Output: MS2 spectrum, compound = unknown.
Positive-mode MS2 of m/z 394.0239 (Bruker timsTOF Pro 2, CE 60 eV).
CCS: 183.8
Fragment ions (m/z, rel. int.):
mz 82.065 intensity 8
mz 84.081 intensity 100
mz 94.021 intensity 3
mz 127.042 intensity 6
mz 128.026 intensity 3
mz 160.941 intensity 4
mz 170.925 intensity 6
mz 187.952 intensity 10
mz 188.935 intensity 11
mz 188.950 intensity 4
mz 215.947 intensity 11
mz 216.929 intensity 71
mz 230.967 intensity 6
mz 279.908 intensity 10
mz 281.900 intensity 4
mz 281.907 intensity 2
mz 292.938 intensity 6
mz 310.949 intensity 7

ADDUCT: [M+H]+
FORMULA: C13H17BrFN3O3S
SMILES: CN(C(=O)c1cc(F)cc(S(N)(=O)=O)c1Br)C1CCNCC1
